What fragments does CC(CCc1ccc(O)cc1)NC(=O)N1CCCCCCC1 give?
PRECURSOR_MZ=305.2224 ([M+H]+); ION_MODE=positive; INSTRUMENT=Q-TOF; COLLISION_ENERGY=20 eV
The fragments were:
305.2227 : 100 = C18H29N2O2+; 140.1076 : 65 = C8H14NO+; 114.1281 : 33 = C7H16N+; 157.1337 : 4 = C8H17N2O+
CCS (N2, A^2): 172.0
